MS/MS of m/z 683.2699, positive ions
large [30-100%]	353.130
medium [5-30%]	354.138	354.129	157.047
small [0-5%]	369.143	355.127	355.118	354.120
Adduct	[2M+Na]+
Formula	C18H22N2O2S
Instrument	Bruker timsTOF Pro 2
Collision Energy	60 eV
Ccs	261.2
